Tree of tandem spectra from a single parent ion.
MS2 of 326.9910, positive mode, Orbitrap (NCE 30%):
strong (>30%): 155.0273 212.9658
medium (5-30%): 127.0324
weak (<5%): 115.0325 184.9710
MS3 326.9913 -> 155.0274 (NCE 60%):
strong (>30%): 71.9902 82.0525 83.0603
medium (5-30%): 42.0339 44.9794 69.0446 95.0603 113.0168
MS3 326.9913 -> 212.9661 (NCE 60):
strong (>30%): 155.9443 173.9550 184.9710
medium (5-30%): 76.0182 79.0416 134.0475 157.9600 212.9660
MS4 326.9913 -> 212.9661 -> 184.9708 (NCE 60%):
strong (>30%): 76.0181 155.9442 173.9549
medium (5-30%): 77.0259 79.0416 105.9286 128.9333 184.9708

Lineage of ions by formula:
C11H12BrN4OS+ -(C5H5BrN2)-> C6H7N2OS+
C11H12BrN4OS+ -(C4H6N2S)-> C7H6BrN2O+ -(CO)-> C6H6BrN2+
{"adduct": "[M+H]+", "formula": "C11H11BrN4OS", "smiles": "Cn1ccnc1SCC(=O)Nc1ccc(Br)cn1"}
